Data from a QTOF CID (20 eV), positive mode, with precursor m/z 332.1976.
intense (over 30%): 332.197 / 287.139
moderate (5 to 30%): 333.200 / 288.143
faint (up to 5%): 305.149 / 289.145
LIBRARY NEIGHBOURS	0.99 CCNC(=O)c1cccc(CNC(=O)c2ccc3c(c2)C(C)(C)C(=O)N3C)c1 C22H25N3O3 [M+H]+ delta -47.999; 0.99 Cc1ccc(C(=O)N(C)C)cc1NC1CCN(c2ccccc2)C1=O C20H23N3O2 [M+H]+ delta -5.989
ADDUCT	[M+H]+
FORMULA	C18H25N3O3
PRECURSOR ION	C18H26N3O3+
FRAGMENTS	287.139 C16H19N2O3+
SMILES	CN(C)C(=O)c1cccc(CCN2C(=O)NC(C(C)(C)C)C2=O)c1
